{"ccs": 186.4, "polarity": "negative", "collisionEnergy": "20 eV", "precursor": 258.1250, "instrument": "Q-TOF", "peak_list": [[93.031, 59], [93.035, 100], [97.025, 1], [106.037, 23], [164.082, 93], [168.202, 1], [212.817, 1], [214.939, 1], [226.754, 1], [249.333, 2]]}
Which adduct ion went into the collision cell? [M-H]-
Formulas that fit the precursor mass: C14H17N3O2 (+0.8 ppm), C11H21ClF3N (+3.1 ppm), C13H22ClNO2 (-6.3 ppm); 12 CHNOPSFCl formulas within 10 ppm
Composition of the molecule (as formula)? C14H17N3O2
Contained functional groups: amide; benzene ring; pyrazole
SMILES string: Cc1cc(C(=O)NC(C)COc2ccccc2)[nH]n1
